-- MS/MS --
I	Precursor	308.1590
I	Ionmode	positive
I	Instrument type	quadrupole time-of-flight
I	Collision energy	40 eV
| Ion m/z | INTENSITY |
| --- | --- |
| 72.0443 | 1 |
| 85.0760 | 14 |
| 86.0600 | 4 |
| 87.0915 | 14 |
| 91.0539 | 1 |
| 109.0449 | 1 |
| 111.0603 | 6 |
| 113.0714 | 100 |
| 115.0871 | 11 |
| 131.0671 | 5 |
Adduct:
[M+H]+
Formula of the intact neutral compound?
C13H20F3N3O2
Please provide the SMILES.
CN1CCN(C(=O)NC(C2CCCC2)C(F)(F)F)CC1=O
Identify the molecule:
N-(1-cyclopentyl-2,2,2-trifluoroethyl)-4-methyl-3-oxopiperazine-1-carboxamide
